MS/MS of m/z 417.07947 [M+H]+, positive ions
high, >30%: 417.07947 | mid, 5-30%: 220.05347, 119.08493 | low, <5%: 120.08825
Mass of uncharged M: 416.0725
Q: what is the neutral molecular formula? C17H16N6O3S2
Structure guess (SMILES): CN1C(=O)c2sccc2N(C)c2nc(Nc3ccc(S(N)(=O)=O)cc3)ncc21
Proper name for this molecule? XMU-MP-1
MS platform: Orbitrap ID-X
Energy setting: NCE 20
